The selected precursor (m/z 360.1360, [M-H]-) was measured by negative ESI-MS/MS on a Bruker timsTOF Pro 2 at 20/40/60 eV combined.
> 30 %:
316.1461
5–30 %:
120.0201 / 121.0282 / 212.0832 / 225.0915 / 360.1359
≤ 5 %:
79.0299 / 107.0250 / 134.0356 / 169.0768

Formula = C21H19N3O3
Name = 5-[benzyl(2-phenylethyl)carbamoyl]pyrazine-2-carboxylic acid
Smiles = O=C(O)c1cnc(C(=O)N(CCc2ccccc2)Cc2ccccc2)cn1
